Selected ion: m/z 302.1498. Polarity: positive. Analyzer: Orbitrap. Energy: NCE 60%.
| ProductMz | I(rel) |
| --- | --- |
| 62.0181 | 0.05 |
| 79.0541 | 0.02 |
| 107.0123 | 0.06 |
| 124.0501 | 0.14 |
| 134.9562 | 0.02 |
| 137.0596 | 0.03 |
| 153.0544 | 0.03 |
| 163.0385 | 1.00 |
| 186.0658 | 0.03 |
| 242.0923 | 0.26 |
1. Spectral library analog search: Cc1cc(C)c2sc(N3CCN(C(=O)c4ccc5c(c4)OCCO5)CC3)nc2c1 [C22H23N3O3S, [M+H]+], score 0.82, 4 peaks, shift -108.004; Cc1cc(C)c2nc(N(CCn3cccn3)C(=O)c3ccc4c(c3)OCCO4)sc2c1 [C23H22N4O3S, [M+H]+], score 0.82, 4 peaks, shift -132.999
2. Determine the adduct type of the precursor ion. [M+H]+
3. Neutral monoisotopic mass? 301.1426
4. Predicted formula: C16H19N3O3
5. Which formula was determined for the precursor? C16H20N3O3+
6. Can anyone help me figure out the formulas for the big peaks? 242.0923 C13H12N3O2+; 163.0385 C9H7O3+; 124.0501 C5H6N3O+
7. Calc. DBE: 9
8. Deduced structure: Cc1cc(NC(=O)c2ccc3c(c2)OCCO3)n(C(C)C)n1
